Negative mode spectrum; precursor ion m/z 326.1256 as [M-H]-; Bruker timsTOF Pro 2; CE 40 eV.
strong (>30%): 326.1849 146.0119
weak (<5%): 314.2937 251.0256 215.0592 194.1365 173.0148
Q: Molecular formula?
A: C16H17N5O3
Q: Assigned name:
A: 3-methyl-N-[(2S,3S)-2-(1-methyl-1H-pyrazol-5-yl)oxolan-3-yl]-[1,2]oxazolo[5,4-b]pyridine-5-carboxamide
Q: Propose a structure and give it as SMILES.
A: Cc1noc2ncc(C(=O)NC3CCOC3c3ccnn3C)cc12
